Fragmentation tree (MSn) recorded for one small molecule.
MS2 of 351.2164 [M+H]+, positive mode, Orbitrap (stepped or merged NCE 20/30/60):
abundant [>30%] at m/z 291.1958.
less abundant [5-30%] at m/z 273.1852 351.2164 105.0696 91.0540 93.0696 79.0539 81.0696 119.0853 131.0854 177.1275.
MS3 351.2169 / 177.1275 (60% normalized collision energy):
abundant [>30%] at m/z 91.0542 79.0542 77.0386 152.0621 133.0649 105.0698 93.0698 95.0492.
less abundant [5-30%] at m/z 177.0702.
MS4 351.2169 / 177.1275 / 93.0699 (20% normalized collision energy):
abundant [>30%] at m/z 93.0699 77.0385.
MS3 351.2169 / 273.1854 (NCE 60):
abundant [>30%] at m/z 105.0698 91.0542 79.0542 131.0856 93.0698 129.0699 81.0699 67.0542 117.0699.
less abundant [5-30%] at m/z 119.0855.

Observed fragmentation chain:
C20H31O5+, minus C8H14O4 gives C12H17O+, minus C5H8O gives C7H9+
C20H31O5+, minus C2H6O3 gives C18H25O2+
{"formula": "C20H30O5", "class": "Fatty Acyls / Fatty acids and conjugates", "smiles": "CCC=CCC1=C(CCCCC(CCC(=O)O)OC(C)=O)CCC1=O"}
